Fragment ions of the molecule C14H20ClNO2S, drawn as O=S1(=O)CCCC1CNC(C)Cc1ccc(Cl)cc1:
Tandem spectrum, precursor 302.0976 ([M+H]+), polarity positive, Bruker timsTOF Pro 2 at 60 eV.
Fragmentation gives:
89.0387 | 154 C7H5+
98.9999 | 68
125.0158 | 999 C7H6Cl+
